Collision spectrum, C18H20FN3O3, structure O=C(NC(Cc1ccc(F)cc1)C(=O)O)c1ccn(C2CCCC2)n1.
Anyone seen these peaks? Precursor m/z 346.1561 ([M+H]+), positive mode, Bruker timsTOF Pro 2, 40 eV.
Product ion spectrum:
| m/z | rel. int. | ion |
|---|---|---|
| 95.0244 | 100 | C4H3N2O+ |
| 138.0715 | 4 | C8H9FN+ |
| 163.0872 | 53 | C9H11N2O+ |
